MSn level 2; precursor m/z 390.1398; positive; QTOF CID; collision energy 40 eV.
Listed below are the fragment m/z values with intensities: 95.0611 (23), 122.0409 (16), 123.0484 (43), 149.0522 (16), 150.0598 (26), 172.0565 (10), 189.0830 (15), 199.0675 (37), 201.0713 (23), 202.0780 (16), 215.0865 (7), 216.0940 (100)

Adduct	[M+H]+
Formula	C18H20FN5O2S
Smiles	CC(C)n1cc(S(=O)(=O)Nc2c(-c3cccc(F)c3)n[nH]c2C2CC2)cn1
